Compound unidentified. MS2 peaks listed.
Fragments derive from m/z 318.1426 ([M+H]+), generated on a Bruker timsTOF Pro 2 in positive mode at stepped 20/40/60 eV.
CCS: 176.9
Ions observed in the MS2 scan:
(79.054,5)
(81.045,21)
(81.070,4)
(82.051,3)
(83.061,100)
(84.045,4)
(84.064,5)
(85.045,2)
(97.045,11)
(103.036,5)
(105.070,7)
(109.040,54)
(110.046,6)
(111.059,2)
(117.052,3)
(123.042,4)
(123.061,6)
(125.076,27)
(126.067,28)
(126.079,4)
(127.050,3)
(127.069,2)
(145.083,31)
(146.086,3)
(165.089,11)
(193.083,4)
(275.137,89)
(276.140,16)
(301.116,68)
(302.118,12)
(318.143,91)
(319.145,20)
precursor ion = C14H19F3N3O2+
formula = C14H18F3N3O2
smiles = NC(=O)c1cc(NC(=O)CC2CCC(C(F)(F)F)CC2)c[nH]1
